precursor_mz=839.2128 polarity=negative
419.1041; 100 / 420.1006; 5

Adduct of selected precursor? [2M-H]-
Anyone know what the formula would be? C18H20N4O6S
Instrument: Bruker timsTOF Pro 2
CE: 20 eV
CCS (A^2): 258.6
